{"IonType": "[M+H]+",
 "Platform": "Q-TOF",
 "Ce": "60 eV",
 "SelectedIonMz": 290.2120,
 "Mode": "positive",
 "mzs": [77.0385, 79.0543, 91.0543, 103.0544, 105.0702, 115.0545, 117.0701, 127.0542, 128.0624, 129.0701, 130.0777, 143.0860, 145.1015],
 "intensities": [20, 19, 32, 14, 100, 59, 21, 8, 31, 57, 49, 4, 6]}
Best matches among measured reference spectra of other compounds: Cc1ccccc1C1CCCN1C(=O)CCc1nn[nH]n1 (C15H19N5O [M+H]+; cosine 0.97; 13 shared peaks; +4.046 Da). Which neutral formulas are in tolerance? C18H27NO2 (+1.9 ppm), C15H28FNO3 (-2.1 ppm), C15H31NO2S (-9.8 ppm); 6 CHNOPSFCl formulas within 10 ppm. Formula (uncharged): C18H27NO2. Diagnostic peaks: 91.0543 = benzyl/tropylium, 77.0385 = phenyl. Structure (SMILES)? Cc1cccc(C2CC(NCC3(CCO)CCOC3)C2)c1.
